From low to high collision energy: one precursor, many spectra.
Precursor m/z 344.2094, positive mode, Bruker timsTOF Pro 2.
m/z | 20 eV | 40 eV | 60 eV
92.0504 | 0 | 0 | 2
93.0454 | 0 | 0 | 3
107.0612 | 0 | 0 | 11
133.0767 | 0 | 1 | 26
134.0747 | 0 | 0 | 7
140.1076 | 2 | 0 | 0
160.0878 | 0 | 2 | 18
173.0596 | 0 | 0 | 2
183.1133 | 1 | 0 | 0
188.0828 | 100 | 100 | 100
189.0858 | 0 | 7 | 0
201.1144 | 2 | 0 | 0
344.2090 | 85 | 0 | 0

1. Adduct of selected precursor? [M+H]+
2. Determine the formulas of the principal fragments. 188.0828 C10H10N3O+, 160.0878 C9H10N3+, 133.0767 C8H9N2+, 107.0612 C6H7N2+
3. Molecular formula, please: C18H25N5O2
4. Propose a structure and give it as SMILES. N1(C2CC2)CCOC(CNC(=O)c2c(C)nn3c(C)cc(C)nc23)C1
